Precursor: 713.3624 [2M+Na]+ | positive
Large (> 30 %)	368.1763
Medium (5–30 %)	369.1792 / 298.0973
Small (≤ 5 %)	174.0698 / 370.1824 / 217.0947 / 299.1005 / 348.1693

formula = C16H25F2N3O3
fragments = 298.0973 C11H15F2N3NaO3+; 174.0698 C6H11F2NNaO+
smiles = CCC(CC)c1cc(CNC(=O)N2CCC(F)(F)C(CO)C2)on1
name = 4,4-difluoro-3-(hydroxymethyl)-N-{[3-(pentan-3-yl)-1,2-oxazol-5-yl]methyl}piperidine-1-carboxamide
instrument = Bruker timsTOF Pro 2
collision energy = 60 eV
ccs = 258.8
